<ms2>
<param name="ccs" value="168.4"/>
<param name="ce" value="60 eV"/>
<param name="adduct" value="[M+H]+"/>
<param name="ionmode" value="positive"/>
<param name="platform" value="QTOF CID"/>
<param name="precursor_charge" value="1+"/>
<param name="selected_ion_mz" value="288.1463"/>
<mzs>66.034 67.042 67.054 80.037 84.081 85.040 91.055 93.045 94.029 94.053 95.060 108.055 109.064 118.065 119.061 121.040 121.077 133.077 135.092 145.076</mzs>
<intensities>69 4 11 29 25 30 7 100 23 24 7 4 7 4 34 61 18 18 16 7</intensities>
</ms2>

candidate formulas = C9H20F3N5S (-0.4 ppm), C8H23Cl2N7 (-0.6 ppm), C14H17N5O2 (+2.8 ppm), C13H22ClN3O2 (-3.6 ppm), C14H25NOS2 (+4.4 ppm); 19 CHNOPSFCl formulas within 10 ppm
formula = C14H17N5O2
fragments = 121.040 C6H5N2O+, 93.045 C5H5N2+, 66.034 C4H4N+
smiles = C1CC(NC(=O)c2cncnc2C)C(Oc2cn[nH]c2)C1
